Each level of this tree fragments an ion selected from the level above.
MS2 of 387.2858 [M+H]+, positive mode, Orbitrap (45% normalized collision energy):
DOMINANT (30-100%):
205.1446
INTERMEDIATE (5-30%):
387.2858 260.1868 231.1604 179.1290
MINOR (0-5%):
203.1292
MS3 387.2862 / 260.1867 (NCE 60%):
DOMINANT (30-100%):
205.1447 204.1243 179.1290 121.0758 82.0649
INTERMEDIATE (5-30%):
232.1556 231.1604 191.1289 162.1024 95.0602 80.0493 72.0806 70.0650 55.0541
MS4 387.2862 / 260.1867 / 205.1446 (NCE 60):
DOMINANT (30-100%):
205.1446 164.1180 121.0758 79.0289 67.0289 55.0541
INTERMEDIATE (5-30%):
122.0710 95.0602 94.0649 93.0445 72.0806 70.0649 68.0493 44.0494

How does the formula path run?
C21H35N6O+, minus C7H13NO gives C14H22N5+, minus C3H5N gives C11H17N4+
Question: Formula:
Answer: C21H34N6O
Question: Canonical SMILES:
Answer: Cc1nc(N2CCCC2)cc(N2CCN(CC(=O)N3CCCCCC3)CC2)n1
